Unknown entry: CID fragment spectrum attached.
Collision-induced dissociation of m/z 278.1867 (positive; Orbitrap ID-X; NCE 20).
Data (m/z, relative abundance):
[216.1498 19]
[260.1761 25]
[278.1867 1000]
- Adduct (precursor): [M+H]+
- Monoisotopic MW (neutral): 277.1790
- Precursor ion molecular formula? C15H24N3O2+
- Provide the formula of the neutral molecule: C15H23N3O2
- Unsaturation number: 6
- What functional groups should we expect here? carboxylic acid; piperidine; pyrimidine
- Structure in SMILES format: Cc1cc(C(C)C)nc(N2CCC(CC(=O)O)CC2)n1
